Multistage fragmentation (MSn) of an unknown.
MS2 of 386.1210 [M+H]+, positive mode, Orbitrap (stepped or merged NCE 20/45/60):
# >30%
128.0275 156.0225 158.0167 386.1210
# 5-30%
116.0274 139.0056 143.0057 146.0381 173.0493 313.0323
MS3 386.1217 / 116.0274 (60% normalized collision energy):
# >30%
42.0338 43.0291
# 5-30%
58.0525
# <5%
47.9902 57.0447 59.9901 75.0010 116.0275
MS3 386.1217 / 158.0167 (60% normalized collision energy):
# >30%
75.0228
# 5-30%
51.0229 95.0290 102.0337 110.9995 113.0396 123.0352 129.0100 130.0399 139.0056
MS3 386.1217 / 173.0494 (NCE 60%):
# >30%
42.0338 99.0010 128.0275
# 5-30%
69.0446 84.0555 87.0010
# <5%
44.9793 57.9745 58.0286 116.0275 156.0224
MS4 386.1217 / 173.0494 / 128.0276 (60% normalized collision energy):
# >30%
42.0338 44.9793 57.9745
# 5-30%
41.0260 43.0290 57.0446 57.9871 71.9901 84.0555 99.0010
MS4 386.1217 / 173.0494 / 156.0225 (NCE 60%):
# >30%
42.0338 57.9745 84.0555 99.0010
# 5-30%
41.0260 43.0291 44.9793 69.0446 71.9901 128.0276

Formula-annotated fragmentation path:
C16H22ClFN5OS+, minus C13H16ClFN2O gives C3H6N3S+
C16H22ClFN5OS+, minus C9H16N4OS gives C7H6ClFN+
C16H22ClFN5OS+, minus C11H13ClFN gives C5H9N4OS+, minus CH3NO gives C4H6N3S+
C16H22ClFN5OS+, minus C11H13ClFN gives C5H9N4OS+, minus H3N gives C5H6N3OS+
- What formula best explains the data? C16H21ClFN5OS
- Structural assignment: Cc1nnc(SCC(=O)NC(C)(C)C)n1NCc1c(F)cccc1Cl
